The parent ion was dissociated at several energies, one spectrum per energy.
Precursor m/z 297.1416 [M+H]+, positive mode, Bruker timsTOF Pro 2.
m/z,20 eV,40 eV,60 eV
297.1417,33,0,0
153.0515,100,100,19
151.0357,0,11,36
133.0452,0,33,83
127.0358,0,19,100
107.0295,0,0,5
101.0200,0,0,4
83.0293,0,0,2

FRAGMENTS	153.0515 C9H7F2+, 151.0357 C9H5F2+, 133.0452 C9H6F+
FORMULA	C15H18F2N2O2
SMILES	NC(=O)C1(O)CCCN(CC=Cc2ccc(F)cc2F)C1
